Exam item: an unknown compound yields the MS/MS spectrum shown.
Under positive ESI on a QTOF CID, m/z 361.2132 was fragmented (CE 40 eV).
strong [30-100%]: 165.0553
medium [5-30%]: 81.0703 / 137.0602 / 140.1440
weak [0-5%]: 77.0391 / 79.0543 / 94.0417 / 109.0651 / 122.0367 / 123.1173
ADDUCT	[M+H]+
PRECURSOR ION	C20H29N2O4+
FRAGMENTS	165.0553 C9H9O3+; 140.1440 C9H18N+; 137.0602 C8H9O2+; 123.1173 C9H15+; 81.0703 C6H9+
FORMULA	C20H28N2O4
GROUPS	amide, methoxy, benzene ring, pyrrolidine
SMILES	COc1ccc(C(=O)NCC(=O)N2CCCC2C2CCCC2)cc1OC
